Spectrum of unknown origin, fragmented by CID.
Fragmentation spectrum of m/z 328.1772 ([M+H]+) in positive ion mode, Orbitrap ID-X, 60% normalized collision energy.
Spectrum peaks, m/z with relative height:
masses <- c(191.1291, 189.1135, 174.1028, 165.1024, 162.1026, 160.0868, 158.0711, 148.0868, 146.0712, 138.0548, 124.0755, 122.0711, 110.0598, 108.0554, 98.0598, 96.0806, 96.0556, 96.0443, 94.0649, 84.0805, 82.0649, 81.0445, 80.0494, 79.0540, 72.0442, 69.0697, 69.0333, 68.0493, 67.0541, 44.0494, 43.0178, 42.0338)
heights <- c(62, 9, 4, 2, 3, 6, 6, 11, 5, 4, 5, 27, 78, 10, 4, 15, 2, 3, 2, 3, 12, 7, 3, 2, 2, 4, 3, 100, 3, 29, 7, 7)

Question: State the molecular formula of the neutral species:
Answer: C17H21N5O2
Question: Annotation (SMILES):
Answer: Cc1noc(C)c1CC(=O)N1CC2CN(c3cnccn3)CC2C1
